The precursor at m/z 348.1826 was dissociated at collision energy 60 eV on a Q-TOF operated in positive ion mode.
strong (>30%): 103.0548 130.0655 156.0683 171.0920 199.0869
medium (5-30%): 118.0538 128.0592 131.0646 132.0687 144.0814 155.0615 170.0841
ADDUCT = [M+H]+
NEUTRAL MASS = 347.1746
PRECURSOR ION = C20H22N5O+
FORMULA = C20H21N5O
RDBE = 13
NAME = 2-{1-[4-(3,5-dimethyl-1H-pyrazol-1-yl)benzoyl]pyrrolidin-3-yl}pyrimidine
SMILES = C1CC(c2ncccn2)CN1C(=O)c1ccc(-n2nc(C)cc2C)cc1
